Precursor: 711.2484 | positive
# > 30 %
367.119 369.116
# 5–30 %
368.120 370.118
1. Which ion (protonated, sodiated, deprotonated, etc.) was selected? [2M+Na]+
2. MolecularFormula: C19H21ClN2O2
3. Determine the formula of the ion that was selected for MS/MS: C38H42Cl2N4NaO4+
4. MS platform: Bruker timsTOF Pro 2
5. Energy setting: 60 eV
6. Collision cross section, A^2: 271.2
